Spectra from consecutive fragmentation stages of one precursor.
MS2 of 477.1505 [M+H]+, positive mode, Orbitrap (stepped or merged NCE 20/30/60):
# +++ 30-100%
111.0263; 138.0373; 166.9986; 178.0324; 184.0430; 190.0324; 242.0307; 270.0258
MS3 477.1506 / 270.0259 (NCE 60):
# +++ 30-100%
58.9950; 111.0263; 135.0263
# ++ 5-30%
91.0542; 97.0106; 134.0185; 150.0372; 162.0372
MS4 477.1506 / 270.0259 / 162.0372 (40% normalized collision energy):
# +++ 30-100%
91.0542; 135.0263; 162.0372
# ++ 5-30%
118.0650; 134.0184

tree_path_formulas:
C23H29N2O5S2+, minus C12H17NO2 gives C11H12NO3S2+
Proposed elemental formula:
C23H28N2O5S2
So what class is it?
Amino acids, peptides, and analogues
Give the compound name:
Temocapril
Connectivity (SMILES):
CCOC(=O)C(CCc1ccccc1)NC1CSC(c2cccs2)CN(CC(=O)O)C1=O
